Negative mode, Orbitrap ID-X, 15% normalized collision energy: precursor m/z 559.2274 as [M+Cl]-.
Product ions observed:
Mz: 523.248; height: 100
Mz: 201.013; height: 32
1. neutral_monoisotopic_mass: 524.2570
2. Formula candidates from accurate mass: C32H41FOS2 (-0.5 ppm), C27H36N6O3S (+2.0 ppm), C19H37F5N6O3S (+2.3 ppm), C25H38F2N6S2 (+2.4 ppm), C32H38F2O2S (+3.7 ppm); 148 CHNOPSFCl formulas within 5 ppm
3. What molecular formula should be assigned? C27H36N6O3S
4. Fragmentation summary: 523.248 C27H35N6O3S-
5. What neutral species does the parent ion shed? ClH (hydrogen chloride) to 523.248
6. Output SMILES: Cc1cnc(Nc2ccc(OCCN3CCCC3)cc2)nc1Nc1cccc(S(=O)(=O)NC(C)(C)C)c1
7. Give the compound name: Fedratinib
